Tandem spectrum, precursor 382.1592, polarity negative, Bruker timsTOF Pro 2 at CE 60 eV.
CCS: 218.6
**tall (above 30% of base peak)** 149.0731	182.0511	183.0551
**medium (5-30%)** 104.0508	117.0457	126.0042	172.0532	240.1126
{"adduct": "[M-H]-", "formula": "C21H25N3O2S", "smiles": "O=C(Nc1ncc(C2CCOCC2)s1)N1CC2(CCC2)C1c1ccccc1", "name": "N-[5-(oxan-4-yl)-1,3-thiazol-2-yl]-1-phenyl-2-azaspiro[3.3]heptane-2-carboxamide"}
